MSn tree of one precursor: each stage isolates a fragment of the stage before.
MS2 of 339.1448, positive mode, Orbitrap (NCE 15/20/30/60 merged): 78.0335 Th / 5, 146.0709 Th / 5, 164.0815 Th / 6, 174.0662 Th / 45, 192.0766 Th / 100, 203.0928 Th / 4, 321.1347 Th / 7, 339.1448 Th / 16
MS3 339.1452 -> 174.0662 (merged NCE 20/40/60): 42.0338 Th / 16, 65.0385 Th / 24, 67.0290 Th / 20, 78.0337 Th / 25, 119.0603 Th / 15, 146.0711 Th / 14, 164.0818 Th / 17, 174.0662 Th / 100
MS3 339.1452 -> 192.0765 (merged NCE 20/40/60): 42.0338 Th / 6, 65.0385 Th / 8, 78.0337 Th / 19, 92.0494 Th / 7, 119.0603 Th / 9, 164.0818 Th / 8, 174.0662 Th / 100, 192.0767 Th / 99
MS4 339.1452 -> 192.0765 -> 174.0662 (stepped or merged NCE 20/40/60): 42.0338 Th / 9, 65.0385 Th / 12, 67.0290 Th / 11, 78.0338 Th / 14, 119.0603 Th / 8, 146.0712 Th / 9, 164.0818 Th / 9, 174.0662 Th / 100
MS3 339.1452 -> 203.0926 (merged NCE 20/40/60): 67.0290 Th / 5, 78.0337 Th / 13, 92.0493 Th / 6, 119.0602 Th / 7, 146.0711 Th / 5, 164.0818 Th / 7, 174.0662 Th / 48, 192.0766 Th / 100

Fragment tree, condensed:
C18H19N4O3+ -(C9H11NO2)-> C9H8N3O+
C18H19N4O3+ -(C8H8O2)-> C10H11N4O+
Precursor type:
[M+H]+
Elemental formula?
C18H18N4O3
Which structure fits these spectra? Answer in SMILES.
Cc1cc(C)n2ncc(C(=O)NCC(C(=O)O)c3ccccc3)c2n1
Which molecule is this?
3-({5,7-dimethylpyrazolo[1,5-a]pyrimidin-3-yl}formamido)-2-phenylpropanoic acid
